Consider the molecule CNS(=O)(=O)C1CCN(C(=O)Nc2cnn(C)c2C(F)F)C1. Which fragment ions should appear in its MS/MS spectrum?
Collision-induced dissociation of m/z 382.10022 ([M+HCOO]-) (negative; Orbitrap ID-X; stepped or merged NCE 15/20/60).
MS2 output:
strong (>30%): 93.99624 163.05397 336.09444
medium (5-30%): 63.96198 64.96978 232.11971
weak (<5%): 82.96034 92.98868 316.08812
